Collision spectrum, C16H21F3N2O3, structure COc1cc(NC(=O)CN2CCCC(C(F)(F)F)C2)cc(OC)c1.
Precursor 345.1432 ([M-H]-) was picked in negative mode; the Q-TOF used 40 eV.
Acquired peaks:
strong (>30%): 164.0359 [C8H6NO3-] 152.0719 [C8H10NO2-] 137.0482 [C7H7NO2-]
medium (5-30%): 149.0121 106.0667 [C7H8N-] 285.1240 [C16H17N2O3-] 255.0770 325.1354 [C16H19F2N2O3-]
CCS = 183.6
